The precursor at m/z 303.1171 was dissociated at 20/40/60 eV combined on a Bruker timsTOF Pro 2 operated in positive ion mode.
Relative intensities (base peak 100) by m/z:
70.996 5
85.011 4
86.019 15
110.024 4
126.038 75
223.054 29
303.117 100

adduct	[M+H]+
formula	C16H18N2O2S
smiles	Cc1nc(CN2C(=O)C3C4C=CC(CC4)C3C2=O)sc1C
